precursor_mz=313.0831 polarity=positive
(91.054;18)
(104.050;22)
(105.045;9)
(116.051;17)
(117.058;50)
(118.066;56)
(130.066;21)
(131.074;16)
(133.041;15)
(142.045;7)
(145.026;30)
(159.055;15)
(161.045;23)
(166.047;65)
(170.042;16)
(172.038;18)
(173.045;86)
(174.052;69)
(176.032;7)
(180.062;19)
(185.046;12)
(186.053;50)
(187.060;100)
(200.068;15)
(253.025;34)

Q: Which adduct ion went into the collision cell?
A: [M+H]+
Q: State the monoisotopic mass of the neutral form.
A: 312.0755
Q: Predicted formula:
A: C11H15F3N2O3S
Q: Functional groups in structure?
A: alcohol, aniline nitrogen, sulfonamide, benzene ring, trifluoromethyl
Q: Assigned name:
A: 4-[ethyl(2-hydroxyethyl)amino]-2-(trifluoromethyl)benzene-1-sulfonamide
Q: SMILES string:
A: CCN(CCO)c1ccc(S(N)(=O)=O)c(C(F)(F)F)c1
Q: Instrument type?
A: Bruker timsTOF Pro 2
Q: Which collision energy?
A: 60 eV
Q: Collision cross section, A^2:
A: 167.9
